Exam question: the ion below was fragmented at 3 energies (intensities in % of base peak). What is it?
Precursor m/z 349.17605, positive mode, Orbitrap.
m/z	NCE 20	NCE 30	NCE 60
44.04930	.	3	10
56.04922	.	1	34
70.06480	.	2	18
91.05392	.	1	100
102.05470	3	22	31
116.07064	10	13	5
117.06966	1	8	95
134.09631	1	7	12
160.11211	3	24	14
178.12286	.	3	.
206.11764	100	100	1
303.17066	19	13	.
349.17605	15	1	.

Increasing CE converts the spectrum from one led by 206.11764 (C12H16NO2+) to one led by 91.05392 (C7H7+).
1. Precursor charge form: [M+H]+
2. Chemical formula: C18H24N2O5
3. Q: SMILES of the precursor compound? CC(NC(CCc1ccccc1)C(=O)O)C(=O)N1CCCC1C(=O)O
4. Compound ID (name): Enalaprilat
